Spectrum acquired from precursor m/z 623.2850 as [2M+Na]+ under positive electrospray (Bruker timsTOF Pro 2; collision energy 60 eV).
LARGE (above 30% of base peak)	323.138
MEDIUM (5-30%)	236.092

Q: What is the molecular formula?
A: C17H20N2O3
